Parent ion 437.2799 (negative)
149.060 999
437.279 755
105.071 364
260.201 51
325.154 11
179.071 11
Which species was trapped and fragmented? [M-H]-. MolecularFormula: C27H38N2O3. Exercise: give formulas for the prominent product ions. 260.201 C17H26NO-, 149.060 C9H9O2-, 105.071 C8H9-. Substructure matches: amide; methoxy; benzene ring. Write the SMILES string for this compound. CCCC(N(NC(=O)c1cccc(OC)c1CC)C(=O)c1cc(C)cc(C)c1)C(C)(C)C. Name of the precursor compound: Veledimex. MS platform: Orbitrap ID-X, MSn scans merged into one pseudo-MS2. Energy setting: NCE 20/30/40/60 merged.
